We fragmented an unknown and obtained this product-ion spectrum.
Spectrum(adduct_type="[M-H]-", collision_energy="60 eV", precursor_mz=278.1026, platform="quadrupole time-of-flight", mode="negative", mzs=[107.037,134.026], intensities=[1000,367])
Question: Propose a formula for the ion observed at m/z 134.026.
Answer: C7H4NO2-
Question: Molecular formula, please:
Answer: C14H17NO5
Question: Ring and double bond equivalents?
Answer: 7
Question: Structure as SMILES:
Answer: COc1cc(NC(=O)C2CCC(C)O2)ccc1C(=O)O
Question: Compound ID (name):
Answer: 2-methoxy-4-(5-methyloxolane-2-amido)benzoic acid
